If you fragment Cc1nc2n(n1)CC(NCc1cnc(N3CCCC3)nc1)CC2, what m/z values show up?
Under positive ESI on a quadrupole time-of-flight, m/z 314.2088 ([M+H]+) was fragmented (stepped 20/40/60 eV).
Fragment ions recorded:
107.0606:58[C6H7N2+] 108.0573:25[C5H6N3+] 134.0717:92[C7H8N3+] 135.0919:26 150.1031:30[C8H12N3+] 162.1033:999[C9H12N3+] 164.1157:20 165.1145:20[C8H13N4+] 314.2094:182[C16H24N7+]
CCS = 171.8
